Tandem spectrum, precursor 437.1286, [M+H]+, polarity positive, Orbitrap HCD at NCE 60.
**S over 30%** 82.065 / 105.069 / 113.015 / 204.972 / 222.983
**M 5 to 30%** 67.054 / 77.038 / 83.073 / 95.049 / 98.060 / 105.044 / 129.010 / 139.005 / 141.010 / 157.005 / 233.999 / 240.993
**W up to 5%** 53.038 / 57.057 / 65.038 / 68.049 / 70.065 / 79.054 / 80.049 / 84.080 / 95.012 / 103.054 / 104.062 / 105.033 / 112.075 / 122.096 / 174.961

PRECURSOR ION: C21H26ClN2O4S+
FRAGMENTS: 204.972 C7H6ClO3S+, 113.015 C6H6Cl+, 105.069 C8H9+
FORMULA: C21H25ClN2O4S
RDBE: 10
SMILES: COc1ccc(Cl)cc1S(=O)(=O)N1CCC(C(=O)NCCc2ccccc2)CC1
